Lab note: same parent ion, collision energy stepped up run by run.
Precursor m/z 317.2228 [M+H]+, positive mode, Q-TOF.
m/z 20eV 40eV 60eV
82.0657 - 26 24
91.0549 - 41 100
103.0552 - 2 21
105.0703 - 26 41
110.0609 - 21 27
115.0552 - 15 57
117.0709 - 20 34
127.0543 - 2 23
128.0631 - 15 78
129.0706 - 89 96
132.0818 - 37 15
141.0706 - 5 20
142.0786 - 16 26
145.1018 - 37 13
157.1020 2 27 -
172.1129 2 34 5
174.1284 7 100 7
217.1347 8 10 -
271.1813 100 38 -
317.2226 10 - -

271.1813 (C17H23N2O+) rules the low-energy spectrum, and 91.0549 (C7H7+) rules the high-energy one.
Q: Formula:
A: C19H28N2O2
Q: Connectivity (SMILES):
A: CCOC(C(=O)N1CCC(CN)(c2ccccc2)CC1)C1CC1
